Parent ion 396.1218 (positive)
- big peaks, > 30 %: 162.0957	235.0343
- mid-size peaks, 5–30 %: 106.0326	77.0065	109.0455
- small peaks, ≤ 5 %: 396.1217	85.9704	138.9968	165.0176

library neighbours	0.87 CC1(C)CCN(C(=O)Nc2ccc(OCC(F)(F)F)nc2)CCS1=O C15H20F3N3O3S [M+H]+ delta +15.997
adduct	[M+H]+
formula	C18H22FN3O2S2
smiles	CC1(C)CCN(C(=O)Nc2ncc(Cc3ccc(F)cc3)s2)CCS1=O
instrument	Bruker timsTOF Pro 2
collision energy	stepped 20/40/60 eV
ccs	194.1
